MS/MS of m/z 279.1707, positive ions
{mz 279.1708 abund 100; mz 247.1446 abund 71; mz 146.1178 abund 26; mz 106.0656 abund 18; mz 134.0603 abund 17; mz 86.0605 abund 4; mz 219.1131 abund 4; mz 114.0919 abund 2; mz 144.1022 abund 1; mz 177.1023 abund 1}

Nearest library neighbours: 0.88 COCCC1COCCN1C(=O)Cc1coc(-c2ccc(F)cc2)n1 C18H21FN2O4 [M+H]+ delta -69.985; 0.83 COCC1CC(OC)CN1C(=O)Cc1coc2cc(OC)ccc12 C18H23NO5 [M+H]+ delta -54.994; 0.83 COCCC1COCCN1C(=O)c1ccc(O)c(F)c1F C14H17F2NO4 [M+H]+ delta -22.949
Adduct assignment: [M+H]+
What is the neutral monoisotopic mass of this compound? 278.1630
Which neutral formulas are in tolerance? C15H22N2O3 (+1.4 ppm), C10H23ClN6O (+4.4 ppm), C14H27ClO3 (-5.2 ppm); 12 CHNOPSFCl formulas within 10 ppm
MolecularFormula: C15H22N2O3
Peak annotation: 247.1446 C14H19N2O2+; 146.1178 C7H16NO2+; 106.0656 C7H8N+
Substructure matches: amide; methoxy; pyridine; morpholine
SMILES: COCCC1COCCN1C(=O)C(C)c1cccnc1
Instrument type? Bruker timsTOF Pro 2
Which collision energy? 20 eV
CCS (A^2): 167.9
